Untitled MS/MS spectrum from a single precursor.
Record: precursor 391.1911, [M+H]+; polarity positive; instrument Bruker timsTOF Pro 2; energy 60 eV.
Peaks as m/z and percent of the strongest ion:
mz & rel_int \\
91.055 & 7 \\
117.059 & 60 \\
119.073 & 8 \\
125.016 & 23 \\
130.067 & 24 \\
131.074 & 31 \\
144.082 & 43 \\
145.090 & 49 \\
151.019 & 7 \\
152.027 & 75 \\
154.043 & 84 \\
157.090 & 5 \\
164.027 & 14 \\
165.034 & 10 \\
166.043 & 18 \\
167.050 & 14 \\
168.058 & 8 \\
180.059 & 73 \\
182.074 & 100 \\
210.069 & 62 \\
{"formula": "C20H27ClN4O2", "smiles": "OC1CC(Cn2cccn2)CC1NCc1c(Cl)cccc1N1CCOCC1", "name": "rac-(1R,2R)-2-({[2-chloro-6-(morpholin-4-yl)phenyl]methyl}amino)-4-[(1H-pyrazol-1-yl)methyl]cyclopentan-1-ol"}
